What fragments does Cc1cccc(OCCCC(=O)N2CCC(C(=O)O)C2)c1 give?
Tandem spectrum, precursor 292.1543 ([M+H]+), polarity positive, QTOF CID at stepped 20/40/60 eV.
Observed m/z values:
peakList <- data.frame(mass_to_charge = c(184.098, 70.065, 98.060, 142.050, 116.071, 292.155, 124.040),
  I = c(100, 10, 8, 7, 6, 5, 3),
  assignment = c("C9H14NO3+", "C4H8N+", "C5H8NO+", "C6H8NO3+", "C5H10NO2+", "C16H22NO4+", "C6H6NO2+"))
CCS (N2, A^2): 172.7
